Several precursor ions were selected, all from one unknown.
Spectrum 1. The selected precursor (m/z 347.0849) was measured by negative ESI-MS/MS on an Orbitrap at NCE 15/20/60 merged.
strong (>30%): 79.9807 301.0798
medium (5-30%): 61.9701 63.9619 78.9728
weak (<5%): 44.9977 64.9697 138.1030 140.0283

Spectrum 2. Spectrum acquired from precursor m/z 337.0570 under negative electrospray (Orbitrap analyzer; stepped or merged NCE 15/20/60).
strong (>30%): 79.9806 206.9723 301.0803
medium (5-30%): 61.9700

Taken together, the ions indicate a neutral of 302.0867 from 347.0849 as [M+HCOO]-, 302.0876 from 337.0570 as [M+Cl]-.
FORMULA: C11H18N4O2S2
FRAGMENTS: from the [M+HCOO]- precursor, 301.0798 C11H17N4O2S2-; 79.9807 H2NO2S-; 78.9728 HNO2S-; 63.9619 O2S-; 61.9701 NOS-
SMILES: NS(=O)(=O)CC1CCCN(c2nc(C3CC3)ns2)C1
